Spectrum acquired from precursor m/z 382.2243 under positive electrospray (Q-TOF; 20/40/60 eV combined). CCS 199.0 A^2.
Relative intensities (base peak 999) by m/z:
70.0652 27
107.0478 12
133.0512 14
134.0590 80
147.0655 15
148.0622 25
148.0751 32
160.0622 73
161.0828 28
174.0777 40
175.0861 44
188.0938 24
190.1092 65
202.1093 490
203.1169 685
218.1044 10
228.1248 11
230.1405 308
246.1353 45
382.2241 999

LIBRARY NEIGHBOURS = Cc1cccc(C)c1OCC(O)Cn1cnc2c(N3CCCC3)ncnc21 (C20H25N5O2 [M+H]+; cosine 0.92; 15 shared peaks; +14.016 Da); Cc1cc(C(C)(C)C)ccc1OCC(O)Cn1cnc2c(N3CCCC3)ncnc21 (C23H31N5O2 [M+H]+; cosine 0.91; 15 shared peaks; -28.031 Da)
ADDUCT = [M+H]+
CANDIDATE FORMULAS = C15H33Cl2N7 (-1.1 ppm), C21H27N5O2 (+1.4 ppm), C17H32FNO7 (+1.9 ppm); 35 CHNOPSFCl formulas within 10 ppm
FORMULA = C21H27N5O2
PRECURSOR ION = C21H28N5O2+
FRAGMENTS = 230.1405 C12H16N5+, 202.1093 C10H12N5+, 160.0622 C7H6N5+
DIAGNOSTIC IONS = 70.0652 = pyrrolinium (proline/pyrrolidine immonium)
RDBE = 11
GROUPS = alcohol; benzene ring; pyrrolidine; imidazole; pyrimidine
SMILES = Cc1ccc(C)c(OCC(O)Cn2cnc3c(N4CCCC4)ncnc32)c1C
